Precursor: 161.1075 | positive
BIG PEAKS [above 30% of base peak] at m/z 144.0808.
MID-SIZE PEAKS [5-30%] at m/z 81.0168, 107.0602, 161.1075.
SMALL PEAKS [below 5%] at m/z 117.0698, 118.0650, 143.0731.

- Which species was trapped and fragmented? [M+H]+
- Candidate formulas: C10H12N2 (+1.1 ppm)
- Give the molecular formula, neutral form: C10H12N2
- Any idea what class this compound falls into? Organonitrogen compounds / Amines
- From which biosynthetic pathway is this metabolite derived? Alkaloids > Nicotinic acid alkaloids > Pyridine alkaloids
- Groups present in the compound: secondary amine; pyridine
- Title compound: Anatabine
- Structure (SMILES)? C1=CCC(c2cccnc2)NC1
- Reported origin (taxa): Nicotiana tabacum, Nicotiana alata, Nicotiana wigandioides, Nicotiana velutina and 58 more
- Instrument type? Orbitrap ID-X
- CE: NCE 20%
